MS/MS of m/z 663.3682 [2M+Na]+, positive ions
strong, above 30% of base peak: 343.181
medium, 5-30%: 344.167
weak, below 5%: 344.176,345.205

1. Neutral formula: C18H25FN2O2
2. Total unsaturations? 7
3. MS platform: Bruker timsTOF Pro 2
4. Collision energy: 40 eV
5. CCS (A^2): 262.8
